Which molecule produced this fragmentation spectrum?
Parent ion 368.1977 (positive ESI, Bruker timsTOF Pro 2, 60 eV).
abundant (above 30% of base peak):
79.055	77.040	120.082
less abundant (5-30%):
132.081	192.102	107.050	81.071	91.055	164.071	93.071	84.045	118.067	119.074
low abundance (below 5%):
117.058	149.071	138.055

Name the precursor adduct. [M+H]+
Best-fit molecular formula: C21H25N3O3
Which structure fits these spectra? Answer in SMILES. O=C(NCC(=O)N1CCc2ccccc21)C1CC=CCC1C(=O)NC1CC1
